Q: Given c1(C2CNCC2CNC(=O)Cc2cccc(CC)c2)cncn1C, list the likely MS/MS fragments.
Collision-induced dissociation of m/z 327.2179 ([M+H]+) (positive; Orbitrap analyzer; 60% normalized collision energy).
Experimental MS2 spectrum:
152.1181	16	C8H14N3+
138.1025	18	C7H12N3+
135.0915	34	C8H11N2+
119.0853	100	C9H11+
109.0758	28	C6H9N2+
95.0601	19	C5H7N2+
94.0648	21	C6H8N+
83.0601	16	C4H7N2+
